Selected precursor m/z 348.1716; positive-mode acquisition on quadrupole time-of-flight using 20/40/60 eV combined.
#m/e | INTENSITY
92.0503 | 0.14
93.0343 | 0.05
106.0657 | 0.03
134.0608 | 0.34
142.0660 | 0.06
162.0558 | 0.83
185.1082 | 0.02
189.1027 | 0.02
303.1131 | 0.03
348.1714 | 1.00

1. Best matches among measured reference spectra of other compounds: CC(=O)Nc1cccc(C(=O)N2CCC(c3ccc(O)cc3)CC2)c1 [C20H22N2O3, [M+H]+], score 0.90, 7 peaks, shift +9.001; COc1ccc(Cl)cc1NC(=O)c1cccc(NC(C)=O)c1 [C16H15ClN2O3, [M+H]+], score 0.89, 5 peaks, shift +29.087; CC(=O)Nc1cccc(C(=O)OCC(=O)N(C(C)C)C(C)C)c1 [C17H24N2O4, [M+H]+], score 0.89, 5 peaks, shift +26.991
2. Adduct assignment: [M+H]+
3. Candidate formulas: C21H21N3O2 (+2.7 ppm), C13H25F4N3OS (-3.2 ppm), C10H23F2N5O6 (+7.7 ppm); 51 CHNOPSFCl formulas within 10 ppm
4. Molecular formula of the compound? C21H21N3O2
5. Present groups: amide, benzene ring, pyridine
6. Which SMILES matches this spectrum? CCN(Cc1ccc2ccccc2n1)C(=O)c1cccc(NC(C)=O)c1
